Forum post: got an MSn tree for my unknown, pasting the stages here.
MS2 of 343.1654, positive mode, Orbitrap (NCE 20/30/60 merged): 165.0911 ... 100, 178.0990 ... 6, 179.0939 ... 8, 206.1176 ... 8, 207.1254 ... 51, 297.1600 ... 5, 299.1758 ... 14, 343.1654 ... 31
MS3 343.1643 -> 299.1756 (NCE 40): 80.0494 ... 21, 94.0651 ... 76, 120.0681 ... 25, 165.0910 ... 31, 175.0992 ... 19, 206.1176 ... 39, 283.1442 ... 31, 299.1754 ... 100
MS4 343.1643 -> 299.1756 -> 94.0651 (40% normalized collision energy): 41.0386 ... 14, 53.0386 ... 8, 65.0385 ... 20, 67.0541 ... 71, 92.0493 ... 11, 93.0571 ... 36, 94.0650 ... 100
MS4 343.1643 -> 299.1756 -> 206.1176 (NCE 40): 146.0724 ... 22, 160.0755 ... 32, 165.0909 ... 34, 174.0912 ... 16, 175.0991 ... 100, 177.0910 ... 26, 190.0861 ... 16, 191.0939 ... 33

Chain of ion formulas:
C19H23N2O4+ -(CO2)-> C18H23N2O2+ -(C12H15NO2)-> C6H8N+
C19H23N2O4+ -(CO2)-> C18H23N2O2+ -(C6H7N)-> C12H16NO2+
ADDUCT: [M+H]+
FORMULA: C19H22N2O4
SMILES: COc1cc2c(cc1OC)CCN(C(C(=O)O)c1cccnc1)CC2
NAME: 2-(7,8-dimethoxy-2,3,4,5-tetrahydro-1H-3-benzazepin-3-yl)-2-(pyridin-3-yl)acetic acid
